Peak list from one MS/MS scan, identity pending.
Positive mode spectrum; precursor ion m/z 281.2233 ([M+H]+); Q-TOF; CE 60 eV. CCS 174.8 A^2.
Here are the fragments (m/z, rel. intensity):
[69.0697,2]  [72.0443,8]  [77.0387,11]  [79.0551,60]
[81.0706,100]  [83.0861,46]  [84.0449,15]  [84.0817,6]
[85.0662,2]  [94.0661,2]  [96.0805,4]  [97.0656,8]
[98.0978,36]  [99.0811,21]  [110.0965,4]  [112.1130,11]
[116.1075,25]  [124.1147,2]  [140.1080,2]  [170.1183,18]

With [M+H]+ as the ion type, we get M = 281.2233 - 1.0073 = 280.2160.
The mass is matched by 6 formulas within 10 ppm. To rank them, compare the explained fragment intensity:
C16H28N2O2 +3.4 ppm, 100%
C9H25FN8O +8.9 ppm, 46%
C9H28N8S +0.9 ppm, 40%
C11H26F2N6 -9.6 ppm, 35%
C11H29ClN6 +6.4 ppm, 7%
Assigned: C16H28N2O2; ppm error +3.4; rings + double bonds 4.
Identify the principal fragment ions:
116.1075 C6H14NO+, loss of C10H15NO
98.0978 C6H12N+, loss of C10H17NO2
83.0861 C6H11+, loss of C10H18N2O2
81.0706 C6H9+, loss of C10H20N2O2
79.0551 C6H7+, loss of C10H22N2O2
The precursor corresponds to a C16H28N2O2 species with structure O=C(NCC1CCCOC1)C1CN(C2CCCCC2)C1.
Note: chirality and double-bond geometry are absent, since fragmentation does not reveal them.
